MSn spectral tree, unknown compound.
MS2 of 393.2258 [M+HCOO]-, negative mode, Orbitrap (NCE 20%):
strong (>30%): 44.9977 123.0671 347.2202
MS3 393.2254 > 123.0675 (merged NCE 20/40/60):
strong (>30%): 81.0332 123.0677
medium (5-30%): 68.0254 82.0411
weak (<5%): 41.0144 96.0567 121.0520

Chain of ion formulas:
C18H29N6O4- -(C13H22N2O4)-> C5H7N4-
{"formula": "C17H28N6O2", "smiles": "N(CC1(N2CCOCC2)CCCCC1)C(=O)N1CCn2cnnc2C1"}
